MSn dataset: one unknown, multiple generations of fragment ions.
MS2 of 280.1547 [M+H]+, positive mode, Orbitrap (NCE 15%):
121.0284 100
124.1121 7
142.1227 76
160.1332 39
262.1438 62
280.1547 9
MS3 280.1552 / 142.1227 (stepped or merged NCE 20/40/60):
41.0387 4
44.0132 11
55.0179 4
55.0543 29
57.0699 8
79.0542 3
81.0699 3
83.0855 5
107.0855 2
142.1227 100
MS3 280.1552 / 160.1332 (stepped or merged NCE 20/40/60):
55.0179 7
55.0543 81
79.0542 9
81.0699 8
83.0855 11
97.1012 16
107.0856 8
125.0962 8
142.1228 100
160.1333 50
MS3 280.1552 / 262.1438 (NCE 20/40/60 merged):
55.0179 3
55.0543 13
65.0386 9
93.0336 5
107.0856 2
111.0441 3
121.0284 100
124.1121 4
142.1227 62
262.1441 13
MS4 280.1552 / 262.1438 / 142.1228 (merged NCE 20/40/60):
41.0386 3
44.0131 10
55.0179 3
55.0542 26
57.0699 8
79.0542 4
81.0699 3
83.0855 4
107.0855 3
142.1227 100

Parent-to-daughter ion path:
C15H22NO4+, minus C7H6O3 gives C8H16NO+
C15H22NO4+, minus C7H4O2 gives C8H18NO2+
C15H22NO4+, minus H2O gives C15H20NO3+, minus C7H4O2 gives C8H16NO+
1. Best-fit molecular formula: C15H21NO4
2. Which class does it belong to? Benzoic acids and derivatives
3. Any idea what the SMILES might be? O=C(O)CCCCCCCNC(=O)c1ccccc1O
4. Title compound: Salcaprozic acid
